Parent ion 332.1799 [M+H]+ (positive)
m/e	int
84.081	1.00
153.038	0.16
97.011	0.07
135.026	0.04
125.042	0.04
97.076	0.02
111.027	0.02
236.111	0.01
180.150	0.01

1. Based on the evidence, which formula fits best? C18H25N3OS
2. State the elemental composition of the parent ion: C18H26N3OS+
3. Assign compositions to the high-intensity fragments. 153.038 C8H9OS+, 97.011 C5H5S+, 84.081 C5H10N+
4. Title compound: 1-[3-(3,5-dimethyl-1H-pyrazol-1-yl)piperidin-1-yl]-4-(thiophen-2-yl)butan-1-one
5. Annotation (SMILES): Cc1cc(C)n(C2CCCN(C(=O)CCCc3cccs3)C2)n1
6. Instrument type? Bruker timsTOF Pro 2
7. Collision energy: 40 eV
8. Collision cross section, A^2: 175.3
